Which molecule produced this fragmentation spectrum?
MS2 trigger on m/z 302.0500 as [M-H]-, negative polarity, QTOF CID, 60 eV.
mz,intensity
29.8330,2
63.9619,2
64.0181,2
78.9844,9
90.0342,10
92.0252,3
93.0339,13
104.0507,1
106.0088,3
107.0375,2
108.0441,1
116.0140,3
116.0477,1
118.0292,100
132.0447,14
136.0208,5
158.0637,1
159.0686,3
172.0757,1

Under [M-H]-, neutral M equals 302.0500 + 1.0073 = 303.0573 Da.
Elemental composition C12H14FNO5S (-1.3 ppm, RDBE 6), picked from 51 formulas within 10 ppm.
Interpretation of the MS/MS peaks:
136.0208 C7H3FNO-, loss of C5H10O4S
118.0292 C7H4NO-, loss of C5H9FO4S
93.0339 C6H5O-, loss of C6H8FNO4S
92.0252 C6H4O-, loss of C6H9FNO4S
90.0342 C6H4N-, loss of C6H9FO5S
The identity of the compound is C(C)(C)(C(=O)Nc1cc(C(=O)O)ccc1F)S(C)(=O)=O, formula C12H14FNO5S.
